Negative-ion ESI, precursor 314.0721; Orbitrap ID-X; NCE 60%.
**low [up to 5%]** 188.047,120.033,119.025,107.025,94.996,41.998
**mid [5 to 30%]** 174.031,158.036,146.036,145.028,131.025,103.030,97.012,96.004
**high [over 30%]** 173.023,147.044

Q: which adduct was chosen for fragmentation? [M-H]-
Elemental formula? C14H13N5O2S
Candidate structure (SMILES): COc1cc(NC(=O)Cc2cccs2)cc(-n2cnnn2)c1
Name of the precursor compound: N-[3-methoxy-5-(1H-tetraazol-1-yl)phenyl]-2-(2-thienyl)acetamide
